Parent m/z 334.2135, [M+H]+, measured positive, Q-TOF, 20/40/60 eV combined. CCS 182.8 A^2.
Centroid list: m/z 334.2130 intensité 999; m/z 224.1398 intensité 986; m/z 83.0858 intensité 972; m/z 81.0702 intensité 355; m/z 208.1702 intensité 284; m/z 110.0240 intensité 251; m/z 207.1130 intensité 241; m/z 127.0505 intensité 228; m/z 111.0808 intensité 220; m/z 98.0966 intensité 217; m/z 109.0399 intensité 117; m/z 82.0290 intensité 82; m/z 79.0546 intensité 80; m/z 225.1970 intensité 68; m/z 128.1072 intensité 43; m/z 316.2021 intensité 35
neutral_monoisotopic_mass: 333.2052. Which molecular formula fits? C18H27N3O3. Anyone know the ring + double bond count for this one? 7. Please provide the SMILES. CC1CCCC1C(=O)NCC1CCC(NC(=O)Cc2ccon2)C1.
